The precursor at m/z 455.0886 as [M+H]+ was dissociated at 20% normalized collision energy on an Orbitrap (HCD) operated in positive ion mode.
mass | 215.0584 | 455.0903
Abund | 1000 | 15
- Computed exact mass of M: 454.0811
- Proposed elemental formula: C19H20Cl2N4O5
- What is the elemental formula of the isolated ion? C19H21Cl2N4O5+
- Annotated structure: COc1cc(C=NNC(=O)NN=Cc2cc(Cl)c(OC)c(OC)c2)cc(Cl)c1OC
